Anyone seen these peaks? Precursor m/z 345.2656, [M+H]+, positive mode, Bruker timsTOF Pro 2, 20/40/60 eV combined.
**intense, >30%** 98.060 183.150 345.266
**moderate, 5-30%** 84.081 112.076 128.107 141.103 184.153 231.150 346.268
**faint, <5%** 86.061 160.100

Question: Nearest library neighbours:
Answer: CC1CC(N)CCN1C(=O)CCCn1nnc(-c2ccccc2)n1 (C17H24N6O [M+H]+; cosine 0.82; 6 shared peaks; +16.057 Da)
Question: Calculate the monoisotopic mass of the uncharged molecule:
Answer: 344.2576
Question: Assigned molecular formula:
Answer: C20H32N4O
Question: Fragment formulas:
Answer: 231.150 C14H19N2O+; 183.150 C10H19N2O+; 141.103 C7H13N2O+; 112.076 C6H10NO+; 98.060 C5H8NO+
Question: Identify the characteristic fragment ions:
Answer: 84.081 = tetrahydropyridinium (piperidine type)
Question: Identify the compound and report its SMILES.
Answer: CC1CC(N)CCN1C(=O)CCCN1CCN(c2ccccc2)CC1
